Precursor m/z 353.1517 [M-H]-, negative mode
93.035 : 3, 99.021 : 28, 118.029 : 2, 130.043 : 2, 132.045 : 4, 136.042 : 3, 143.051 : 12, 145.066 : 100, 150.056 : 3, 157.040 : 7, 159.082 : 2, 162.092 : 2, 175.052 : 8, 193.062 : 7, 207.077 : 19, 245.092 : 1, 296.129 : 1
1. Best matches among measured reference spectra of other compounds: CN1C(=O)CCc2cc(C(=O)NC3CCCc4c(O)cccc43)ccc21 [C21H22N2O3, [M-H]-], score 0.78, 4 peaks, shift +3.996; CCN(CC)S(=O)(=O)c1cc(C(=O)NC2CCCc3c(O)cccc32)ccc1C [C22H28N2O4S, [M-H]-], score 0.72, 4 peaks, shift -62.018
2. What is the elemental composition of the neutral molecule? C20H22N2O4
3. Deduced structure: COc1ccccc1C(=O)NCC(=O)NC1CCCc2c(O)cccc21
4. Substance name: N-(5-hydroxy-1,2,3,4-tetrahydronaphthalen-1-yl)-2-[(2-methoxyphenyl)formamido]acetamide
5. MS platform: Bruker timsTOF Pro 2
6. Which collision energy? 40 eV
7. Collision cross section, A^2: 184.7
